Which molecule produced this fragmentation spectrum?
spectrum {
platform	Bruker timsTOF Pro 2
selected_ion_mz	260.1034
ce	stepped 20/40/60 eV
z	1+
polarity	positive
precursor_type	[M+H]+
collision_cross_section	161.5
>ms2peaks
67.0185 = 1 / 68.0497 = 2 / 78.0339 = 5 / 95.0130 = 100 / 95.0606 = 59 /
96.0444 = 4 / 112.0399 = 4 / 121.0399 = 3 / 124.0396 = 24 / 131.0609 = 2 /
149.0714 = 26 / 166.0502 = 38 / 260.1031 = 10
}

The [M+H]+ assignment implies a neutral mass of 260.1034 - 1.0073 = 259.0961 Da.
Candidate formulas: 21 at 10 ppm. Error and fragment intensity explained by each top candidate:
C13H13N3O3 +1.7 ppm, 100%
C10H14FN3O4 -2.7 ppm, 99%
C7H14N7O2P +5.7 ppm, 86%
Candidate C13H13N3O3 preferred (+1.7 ppm, RDBE 9); candidates such as C10H14FN3O4 achieve the same coverage only with more heteroatom kinds.
Explained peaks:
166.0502 C8H8NO3+, loss of C5H6N2
149.0714 C8H9N2O+, loss of C5H5NO2
124.0396 C6H6NO2+, loss of C7H8N2O
96.0444 C5H6NO+, loss of C8H8N2O2
95.0606 C5H7N2+, loss of C8H7NO3
95.0130 C5H3O2+, loss of C8H11N3O
78.0339 C5H4N+, loss of C8H10N2O3
Suggested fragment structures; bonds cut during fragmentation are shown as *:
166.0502 *C(=O)CCNC(=O)c1ccoc1
149.0714 *CCC(=O)Nc1cccnc1
124.0396 *CNC(=O)c1ccoc1
95.0606 *Nc1cccnc1
Top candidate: 3-[(furan-3-yl)formamido]-N-(pyridin-3-yl)propanamide, C13H13N3O3, SMILES O=C(CCNC(=O)c1ccoc1)Nc1cccnc1
